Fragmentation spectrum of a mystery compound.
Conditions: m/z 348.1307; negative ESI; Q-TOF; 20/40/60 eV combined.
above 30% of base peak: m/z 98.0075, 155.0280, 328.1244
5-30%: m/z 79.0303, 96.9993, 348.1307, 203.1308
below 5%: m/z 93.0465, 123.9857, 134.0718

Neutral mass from [M-H]-: 348.1307 + 1.0073 = 349.1380 Da.
formula_candidates=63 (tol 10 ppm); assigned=C16H20FN5OS; error=+2.1 ppm; rdbe=9
What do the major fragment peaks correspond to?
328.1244 C16H18N5OS-, loss of hydrogen fluoride (FH)
155.0280 C6H7N2OS-, loss of C10H12FN3
98.0075 C4H4NS-, loss of C12H15FN4O
96.9993 C4H3NS-, loss of C12H16FN4O
79.0303 C4H3N2-, loss of C12H16FN3OS
The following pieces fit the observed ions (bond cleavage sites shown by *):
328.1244 *C1CC(CN(C)C(=O)Nc2ccsc2)N(Cc2cncnc2)C1
155.0280 *N(C)C(=O)Nc1ccsc1
98.0075 *Nc1ccsc1
96.9993 *Nc1ccsc1
Annotation: C(c1cncnc1)N1CC(F)CC1CN(C)C(=O)Nc1ccsc1, C16H20FN5OS
